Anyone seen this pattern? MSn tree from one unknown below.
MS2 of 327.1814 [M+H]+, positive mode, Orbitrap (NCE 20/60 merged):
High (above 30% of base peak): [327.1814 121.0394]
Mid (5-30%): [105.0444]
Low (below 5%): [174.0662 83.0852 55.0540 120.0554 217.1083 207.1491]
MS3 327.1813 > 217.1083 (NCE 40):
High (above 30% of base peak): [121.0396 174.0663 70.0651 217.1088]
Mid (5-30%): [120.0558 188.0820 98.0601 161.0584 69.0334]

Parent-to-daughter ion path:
C18H23N4O2+ -(C7H10O)-> C11H13N4O+
What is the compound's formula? C18H22N4O2
Annotation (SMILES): O=C(CC1CCCC1)N1CCC(c2nc(-c3ccncc3)no2)C1
Name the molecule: 2-CYCLOPENTYL-1-{3-[3-(PYRIDIN-4-YL)-1,2,4-OXADIAZOL-5-YL]PYRROLIDIN-1-YL}ETHAN-1-ONE
